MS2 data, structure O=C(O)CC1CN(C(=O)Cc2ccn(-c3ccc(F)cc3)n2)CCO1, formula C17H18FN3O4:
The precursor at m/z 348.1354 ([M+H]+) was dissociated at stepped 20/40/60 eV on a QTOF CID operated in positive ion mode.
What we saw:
[86.061,10%] / [95.030,4%] / [110.061,5%] / [111.093,7%] / [128.071,17%] / [135.049,11%] / [146.082,17%] / [148.057,19%] / [175.068,100%] / [203.062,17%] / [221.073,4%] / [348.137,91%]
